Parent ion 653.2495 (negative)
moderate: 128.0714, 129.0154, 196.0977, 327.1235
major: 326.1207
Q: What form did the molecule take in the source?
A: [2M-H]-
Q: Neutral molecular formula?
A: C16H19F2NO4
Q: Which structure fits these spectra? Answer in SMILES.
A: C1(C(=O)O)CCN(C(=O)CCCOc2ccc(F)cc2F)CC1
Q: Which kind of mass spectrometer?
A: Bruker timsTOF Pro 2
Q: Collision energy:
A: 40 eV
Q: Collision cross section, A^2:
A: 254.1
